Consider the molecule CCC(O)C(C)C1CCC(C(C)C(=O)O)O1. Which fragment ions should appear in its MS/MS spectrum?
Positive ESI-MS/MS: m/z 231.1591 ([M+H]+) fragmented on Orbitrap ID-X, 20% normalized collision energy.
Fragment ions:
69.070, 12 "C5H9+"
71.085, 100 "C5H11+"
95.085, 16 "C7H11+"
99.080, 26 "C6H11O+"
121.101, 38 "C9H13+"
125.059, 18 "C7H9O2+"
139.112, 76 "C9H15O+"
143.070, 14 "C7H11O3+"
149.132, 10 "C11H17+"
167.143, 10 "C11H19O+"
195.138, 35 "C12H19O2+"
213.149, 44 "C12H21O3+"
